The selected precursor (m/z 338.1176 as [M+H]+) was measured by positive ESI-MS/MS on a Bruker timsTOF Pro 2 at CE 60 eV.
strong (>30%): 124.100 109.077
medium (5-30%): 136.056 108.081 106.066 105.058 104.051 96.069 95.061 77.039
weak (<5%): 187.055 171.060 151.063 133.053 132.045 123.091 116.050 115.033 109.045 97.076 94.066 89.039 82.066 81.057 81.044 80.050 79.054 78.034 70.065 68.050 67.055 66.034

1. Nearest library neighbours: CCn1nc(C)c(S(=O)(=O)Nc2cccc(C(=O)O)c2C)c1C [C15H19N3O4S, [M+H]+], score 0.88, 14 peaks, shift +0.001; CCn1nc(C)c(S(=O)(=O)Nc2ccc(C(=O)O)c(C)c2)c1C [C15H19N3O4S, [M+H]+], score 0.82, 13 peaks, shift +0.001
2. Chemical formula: C15H19N3O4S
3. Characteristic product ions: 77.039 = phenyl
4. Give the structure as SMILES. CCn1nc(C)c(S(=O)(=O)Nc2ccc(C)c(C(=O)O)c2)c1C
